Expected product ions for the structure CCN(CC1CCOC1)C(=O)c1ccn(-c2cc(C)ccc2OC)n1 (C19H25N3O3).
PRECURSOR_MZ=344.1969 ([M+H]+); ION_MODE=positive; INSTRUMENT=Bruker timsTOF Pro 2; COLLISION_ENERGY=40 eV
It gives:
m/z:172.0636; ab:5
m/z:200.0586; ab:16
m/z:215.0823; ab:100
Collision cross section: 182.2
